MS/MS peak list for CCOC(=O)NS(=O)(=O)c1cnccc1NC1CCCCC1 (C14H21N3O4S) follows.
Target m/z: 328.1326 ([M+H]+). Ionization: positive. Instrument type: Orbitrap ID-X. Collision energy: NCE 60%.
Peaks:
55.0541 ... 169 <C4H7+> | 81.0445 ... 78 | 83.0854 ... 68 <C6H11+> | 93.0446 ... 86 <C5H5N2+> | 109.0395 ... 92 | 157.0065 ... 1000 <C5H5N2O2S+>
174.0332 ... 234 <C5H8N3O2S+> | 200.0123 ... 637 <C6H6N3O3S+>
